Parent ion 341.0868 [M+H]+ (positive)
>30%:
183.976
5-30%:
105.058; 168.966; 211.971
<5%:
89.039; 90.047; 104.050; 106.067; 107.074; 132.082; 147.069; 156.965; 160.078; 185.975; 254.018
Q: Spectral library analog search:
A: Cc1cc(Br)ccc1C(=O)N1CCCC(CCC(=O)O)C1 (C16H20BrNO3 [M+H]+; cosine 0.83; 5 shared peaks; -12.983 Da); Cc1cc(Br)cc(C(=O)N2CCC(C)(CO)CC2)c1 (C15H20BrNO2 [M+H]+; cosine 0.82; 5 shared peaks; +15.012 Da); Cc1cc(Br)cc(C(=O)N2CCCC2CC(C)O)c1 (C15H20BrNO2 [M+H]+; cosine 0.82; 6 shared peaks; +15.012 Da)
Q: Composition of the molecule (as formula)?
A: C15H21BrN2O2
Q: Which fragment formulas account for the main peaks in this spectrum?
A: 183.976 C7H7BrN+, 168.966 C7H6Br+, 105.058 C7H7N+
Q: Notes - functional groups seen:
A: amide; tertiary amine; benzene ring; morpholine; aryl bromide
Q: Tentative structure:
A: Cc1cc(Br)ccc1NC(=O)CCCN1CCOCC1
Q: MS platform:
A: Bruker timsTOF Pro 2
Q: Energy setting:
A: 60 eV
Q: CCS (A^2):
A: 175.9
